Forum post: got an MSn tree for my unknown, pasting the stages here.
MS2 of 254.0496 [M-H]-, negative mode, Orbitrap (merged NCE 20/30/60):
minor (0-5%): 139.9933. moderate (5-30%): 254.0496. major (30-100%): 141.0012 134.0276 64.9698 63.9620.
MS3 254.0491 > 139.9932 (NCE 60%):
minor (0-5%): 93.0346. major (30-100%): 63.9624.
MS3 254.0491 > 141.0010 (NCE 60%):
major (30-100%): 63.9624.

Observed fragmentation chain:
C11H12NO4S- -(C5H8NO2)-> C6H4O2S-
C11H12NO4S- -(C5H7NO2)-> C6H5O2S-
Provide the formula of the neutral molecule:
C11H13NO4S
Deduced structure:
C=CCN(C)S(=O)(=O)c1cccc(C(=O)O)c1
